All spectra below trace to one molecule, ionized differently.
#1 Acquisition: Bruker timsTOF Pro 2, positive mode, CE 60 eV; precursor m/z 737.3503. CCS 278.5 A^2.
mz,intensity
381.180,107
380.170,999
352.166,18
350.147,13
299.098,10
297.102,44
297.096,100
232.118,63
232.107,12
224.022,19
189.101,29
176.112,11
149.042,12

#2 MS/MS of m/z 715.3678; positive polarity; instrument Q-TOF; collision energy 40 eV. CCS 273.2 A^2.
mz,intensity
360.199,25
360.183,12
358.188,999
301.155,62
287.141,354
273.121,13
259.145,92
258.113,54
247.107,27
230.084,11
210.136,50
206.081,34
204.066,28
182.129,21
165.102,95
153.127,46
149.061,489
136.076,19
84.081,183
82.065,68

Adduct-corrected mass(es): 357.1805 from 737.3503 as [2M+Na]+; 357.1803 from 715.3678 as [2M+H]+.
Provide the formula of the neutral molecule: C18H23N5O3. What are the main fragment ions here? from the [2M+Na]+ precursor, 380.170 C18H23N5NaO3+; 297.096 C13H14N4NaO3+. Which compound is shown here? N-[1-(1,3-dioxaindan-5-yl)ethyl]-5-methyl-1-(piperidin-4-yl)-1H-1,2,3-triazole-4-carboxamide. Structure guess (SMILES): Cc1c(C(=O)NC(C)c2ccc3c(c2)OCO3)nnn1C1CCNCC1.
